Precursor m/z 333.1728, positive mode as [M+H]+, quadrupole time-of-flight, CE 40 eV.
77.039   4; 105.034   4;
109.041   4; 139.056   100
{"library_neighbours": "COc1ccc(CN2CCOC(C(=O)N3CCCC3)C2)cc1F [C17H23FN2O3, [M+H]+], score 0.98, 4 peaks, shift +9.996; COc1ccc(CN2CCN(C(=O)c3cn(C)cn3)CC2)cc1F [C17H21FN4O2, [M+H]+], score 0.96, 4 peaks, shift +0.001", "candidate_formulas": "C12H24F4N4S (-0.8 ppm), C17H21FN4O2 (+2.0 ppm), C16H26ClFN2O2 (-3.5 ppm), C11H23F3N4O4 (-4.9 ppm), C13H27ClF2N2O3 (-6.9 ppm); 40 CHNOPSFCl formulas within 10 ppm", "formula": "C17H21FN4O2", "fragments": "139.056 C8H8FO+, 105.034 C7H5O+, 77.039 C6H5+", "smiles": "COc1ccc(CN2CCN(C(=O)c3cnn(C)c3)CC2)cc1F"}
